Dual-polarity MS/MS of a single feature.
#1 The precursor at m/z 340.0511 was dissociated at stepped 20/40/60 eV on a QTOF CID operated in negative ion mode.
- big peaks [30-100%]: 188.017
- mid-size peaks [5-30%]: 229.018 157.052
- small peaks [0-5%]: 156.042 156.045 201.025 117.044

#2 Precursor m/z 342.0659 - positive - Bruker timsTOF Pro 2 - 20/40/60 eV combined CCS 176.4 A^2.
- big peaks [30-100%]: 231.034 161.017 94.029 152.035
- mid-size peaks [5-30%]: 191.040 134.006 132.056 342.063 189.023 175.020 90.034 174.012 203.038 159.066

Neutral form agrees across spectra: 341.0584 from 340.0511 as [M-H]-, 341.0586 from 342.0659 as [M+H]+.
Question: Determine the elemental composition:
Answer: C15H11N5O3S
Question: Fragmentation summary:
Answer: from the [M-H]- precursor, 229.018 C10H5N4OS-, 157.052 C8H5N4-
Question: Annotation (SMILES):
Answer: O=C(CSc1n[nH]c2nc3ccccc3n12)NC(=O)c1ccco1
